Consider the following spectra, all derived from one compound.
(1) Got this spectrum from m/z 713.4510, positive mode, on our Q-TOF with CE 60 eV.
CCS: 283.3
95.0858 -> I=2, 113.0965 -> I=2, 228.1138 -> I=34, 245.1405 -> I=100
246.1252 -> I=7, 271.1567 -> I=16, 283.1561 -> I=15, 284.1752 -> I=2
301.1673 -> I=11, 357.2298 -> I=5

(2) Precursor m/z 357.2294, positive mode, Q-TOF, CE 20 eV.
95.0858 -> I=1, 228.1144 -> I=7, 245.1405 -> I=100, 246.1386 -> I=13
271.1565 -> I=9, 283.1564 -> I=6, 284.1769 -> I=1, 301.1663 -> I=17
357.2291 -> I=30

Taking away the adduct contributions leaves 356.2219 from 713.4510 as [2M+H]+, 356.2221 from 357.2294 as [M+H]+.
Formula: C20H28N4O2
Fragments: from the [M+H]+ precursor, 301.1663 C16H21N4O2+, 283.1564 C16H19N4O+, 271.1565 C15H19N4O+, 245.1405 C13H17N4O+, 228.1144 C13H14N3O+
Smiles: Cc1nc(C(=O)NC2CCOC(C)(C)C2)nn1-c1ccccc1C(C)C
